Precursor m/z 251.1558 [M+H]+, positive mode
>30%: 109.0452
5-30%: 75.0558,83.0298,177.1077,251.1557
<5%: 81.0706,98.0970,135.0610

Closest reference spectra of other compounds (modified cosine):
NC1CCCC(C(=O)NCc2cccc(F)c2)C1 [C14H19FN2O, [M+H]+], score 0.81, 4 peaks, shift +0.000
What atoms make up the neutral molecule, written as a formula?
C14H19FN2O
Give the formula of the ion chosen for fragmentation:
C14H20FN2O+
Annotate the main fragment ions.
177.1077 C12H14F+, 109.0452 C7H6F+, 98.0970 C6H12N+, 81.0706 C6H9+, 75.0558 C2H7N2O+
Are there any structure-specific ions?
109.0452 = fluorobenzyl
Assigned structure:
CNC(=O)NCC1(c2ccc(F)cc2)CCCC1
Record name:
1-{[1-(4-fluorophenyl)cyclopentyl]methyl}-3-methylurea
MS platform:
Bruker timsTOF Pro 2
Which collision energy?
20/40/60 eV combined
Collision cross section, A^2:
156.7
